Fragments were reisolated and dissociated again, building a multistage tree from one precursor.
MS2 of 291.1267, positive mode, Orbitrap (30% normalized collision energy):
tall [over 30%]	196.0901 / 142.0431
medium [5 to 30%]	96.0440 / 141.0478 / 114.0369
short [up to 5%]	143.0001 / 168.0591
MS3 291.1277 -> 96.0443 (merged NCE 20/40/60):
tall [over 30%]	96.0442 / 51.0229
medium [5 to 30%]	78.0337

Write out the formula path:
C14H19N4OS+ -(C9H13N3S)-> C5H6NO+
- What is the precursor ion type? [M+H]+
- Formula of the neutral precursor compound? C14H18N4OS
- Canonical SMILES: CCc1nsc(N2CCC(Oc3ccccn3)CC2)n1
